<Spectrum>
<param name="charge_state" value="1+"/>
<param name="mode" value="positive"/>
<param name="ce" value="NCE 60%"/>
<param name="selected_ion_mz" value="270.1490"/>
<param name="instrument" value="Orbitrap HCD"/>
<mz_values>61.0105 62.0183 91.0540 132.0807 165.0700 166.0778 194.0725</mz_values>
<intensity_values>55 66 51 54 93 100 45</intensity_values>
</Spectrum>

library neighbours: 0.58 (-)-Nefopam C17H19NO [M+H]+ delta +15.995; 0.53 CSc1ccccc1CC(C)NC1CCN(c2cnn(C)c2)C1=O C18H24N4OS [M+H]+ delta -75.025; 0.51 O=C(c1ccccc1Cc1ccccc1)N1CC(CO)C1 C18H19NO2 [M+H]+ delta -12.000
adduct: [M+H-H2O]+
neutral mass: 287.1521
formula: C17H21NO3
precursor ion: C17H20NO2+
fragments: 166.0778 C13H10+; 165.0700 C13H9+; 132.0807 C9H10N+
diagnostic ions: 91.0540 = benzyl/tropylium
np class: Alkaloids / Tyrosine alkaloids / Amarylidaceae alkaloids
smiles: COc1ccc2c3c1OC1CC(O)C=CC31CCN(C)C2
name: galanthamine
main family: Amaryllidaceae
